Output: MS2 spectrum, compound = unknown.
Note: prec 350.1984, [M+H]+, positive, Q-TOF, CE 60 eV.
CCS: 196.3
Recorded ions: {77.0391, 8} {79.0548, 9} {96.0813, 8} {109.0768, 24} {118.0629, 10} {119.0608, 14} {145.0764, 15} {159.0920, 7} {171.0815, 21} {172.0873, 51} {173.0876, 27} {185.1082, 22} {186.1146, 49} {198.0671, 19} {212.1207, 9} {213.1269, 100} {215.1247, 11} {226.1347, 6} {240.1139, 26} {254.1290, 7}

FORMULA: C20H23N5O
SMILES: Cc1n[nH]c(C)c1CC(=O)Nc1ccc(-c2ncc3n2CCCC3)cc1
NAME: 2-(3,5-dimethyl-1H-pyrazol-4-yl)-N-(4-{5H,6H,7H,8H-imidazo[1,5-a]pyridin-3-yl}phenyl)acetamide
